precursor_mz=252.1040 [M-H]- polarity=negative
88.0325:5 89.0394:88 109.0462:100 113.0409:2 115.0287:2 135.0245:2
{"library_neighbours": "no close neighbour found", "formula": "C13H16FNO3", "name": "2-(3-fluorophenyl)-N-[(3-hydroxyoxolan-3-yl)methyl]acetamide", "smiles": "O=C(Cc1cccc(F)c1)NCC1(O)CCOC1", "instrument": "Bruker timsTOF Pro 2", "collision_energy": "60 eV", "ccs": "158.2"}
